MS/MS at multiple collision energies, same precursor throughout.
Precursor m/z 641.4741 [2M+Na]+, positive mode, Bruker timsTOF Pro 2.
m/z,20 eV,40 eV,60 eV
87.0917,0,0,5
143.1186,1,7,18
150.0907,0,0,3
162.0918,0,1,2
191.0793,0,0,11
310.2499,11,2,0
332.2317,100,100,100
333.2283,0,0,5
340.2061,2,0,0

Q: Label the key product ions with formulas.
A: 332.2317 C17H31N3NaO2+, 191.0793 C8H12N2NaO2+, 143.1186 C7H15N2O+
Q: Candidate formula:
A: C17H31N3O2
Q: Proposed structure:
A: CCC(=O)N1CCC(NC(=O)NC(C)CC2CCCCC2)C1
